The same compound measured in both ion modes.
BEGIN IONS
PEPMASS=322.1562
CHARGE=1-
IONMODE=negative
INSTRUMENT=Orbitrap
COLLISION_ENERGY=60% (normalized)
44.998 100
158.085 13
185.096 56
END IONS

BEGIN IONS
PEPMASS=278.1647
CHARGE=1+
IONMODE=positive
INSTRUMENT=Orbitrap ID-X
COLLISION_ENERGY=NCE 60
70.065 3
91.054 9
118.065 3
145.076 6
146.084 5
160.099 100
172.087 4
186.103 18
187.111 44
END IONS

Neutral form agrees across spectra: 277.1580 from 322.1562 as [M+HCOO]-; 277.1574 from 278.1647 as [M+H]+.
Question: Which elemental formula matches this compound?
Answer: C18H19N3
Question: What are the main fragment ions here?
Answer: from the [M+H]+ precursor, 187.111 C11H13N3+, 186.103 C11H12N3+, 172.087 C10H10N3+, 91.054 C7H7+
Question: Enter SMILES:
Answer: Cc1nc(-c2cccc(NCc3ccccc3)c2)[nH]c1C
